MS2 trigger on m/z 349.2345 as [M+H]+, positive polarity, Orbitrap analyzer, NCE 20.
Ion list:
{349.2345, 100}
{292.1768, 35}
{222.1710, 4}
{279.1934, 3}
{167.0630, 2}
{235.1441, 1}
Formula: C17H28N6O2
Smiles: CCCC(=O)NCC(=O)Nc1c(C)nc(N2CCN(C)CC2)nc1C
